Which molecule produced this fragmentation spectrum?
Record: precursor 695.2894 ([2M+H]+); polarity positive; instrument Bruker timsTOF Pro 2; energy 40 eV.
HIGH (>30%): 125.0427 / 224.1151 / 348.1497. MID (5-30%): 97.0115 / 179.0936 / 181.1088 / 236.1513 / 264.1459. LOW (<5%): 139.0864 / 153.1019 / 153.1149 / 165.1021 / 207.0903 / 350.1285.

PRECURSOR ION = C32H43N10O4S2+
FRAGMENTS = 264.1459 C12H18N5O2+; 236.1513 C11H18N5O+; 224.1151 C9H14N5O2+; 181.1088 C8H13N4O+; 179.0936 C8H11N4O+; 153.1149 C7H13N4+; 125.0427 C7H9S+; 97.0115 C5H5S+
FORMULA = C16H21N5O2S
SMILES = CCC(NC(=O)N1CCN(c2cnn(C)c2)C(=O)C1)c1cccs1
